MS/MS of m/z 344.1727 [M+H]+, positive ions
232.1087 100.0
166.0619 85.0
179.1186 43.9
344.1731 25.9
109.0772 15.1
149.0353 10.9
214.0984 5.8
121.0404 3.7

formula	C17H21N5O3
precursor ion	C17H22N5O3+
fragments	232.1087 C12H14N3O2+; 214.0984 C12H12N3O+; 179.1186 C10H15N2O+; 166.0619 C7H8N3O2+; 149.0353 C7H5N2O2+; 121.0404 C6H5N2O+; 109.0772 C6H9N2+
smiles	CC(C)c1nc(C2(NC(=O)c3ccc(C(N)=O)cn3)CCCC2)no1
instrument	Bruker timsTOF Pro 2
collision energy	20 eV
ccs	186.8
